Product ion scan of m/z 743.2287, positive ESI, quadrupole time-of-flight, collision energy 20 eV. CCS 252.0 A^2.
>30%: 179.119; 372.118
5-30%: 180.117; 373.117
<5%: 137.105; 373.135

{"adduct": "[2M+H]+", "formula": "C16H19F2N3O3S", "smiles": "Cc1nc(C2(NS(=O)(=O)c3c(F)cccc3F)CCCCCC2)no1"}
